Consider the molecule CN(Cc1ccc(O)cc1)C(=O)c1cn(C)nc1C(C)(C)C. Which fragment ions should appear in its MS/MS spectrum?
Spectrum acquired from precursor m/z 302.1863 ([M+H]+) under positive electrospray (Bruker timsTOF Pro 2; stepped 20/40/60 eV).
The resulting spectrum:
107.050,100% "C7H7O+" / 302.187,84% "C17H24N3O2+" / 196.145,50% "C10H18N3O+" / 165.103,18% "C9H13N2O+" / 77.039,16% "C6H5+" / 109.040,12% "C5H5N2O+" / 140.082,10% "C6H10N3O+" / 82.029,10% / 139.123,8% "C8H15N2+" / 83.060,7% "C4H7N2+" / 149.071,5% "C8H9N2O+" / 79.054,4% "C6H7+" / 123.056,3% "C6H7N2O+"
Collision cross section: 175.4
